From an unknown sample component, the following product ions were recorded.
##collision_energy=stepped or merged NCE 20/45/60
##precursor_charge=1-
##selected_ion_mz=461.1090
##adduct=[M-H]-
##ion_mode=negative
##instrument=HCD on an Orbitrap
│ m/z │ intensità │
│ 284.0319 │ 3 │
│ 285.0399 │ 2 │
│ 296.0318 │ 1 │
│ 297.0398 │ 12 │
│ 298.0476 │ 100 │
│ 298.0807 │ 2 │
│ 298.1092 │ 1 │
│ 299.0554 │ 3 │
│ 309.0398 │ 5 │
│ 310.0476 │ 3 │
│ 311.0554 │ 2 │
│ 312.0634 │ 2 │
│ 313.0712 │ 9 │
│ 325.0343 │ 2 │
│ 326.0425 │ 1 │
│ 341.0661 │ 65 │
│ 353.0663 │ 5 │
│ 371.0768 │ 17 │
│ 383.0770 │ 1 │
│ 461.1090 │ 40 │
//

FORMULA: C22H22O11
NP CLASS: Shikimates and Phenylpropanoids > Flavonoids
SMILES: COc1cc(-c2cc(=O)c3c(O)c(C4OC(CO)C(O)C(O)C4O)c(O)cc3o2)ccc1O
NAME: Isoscoparin
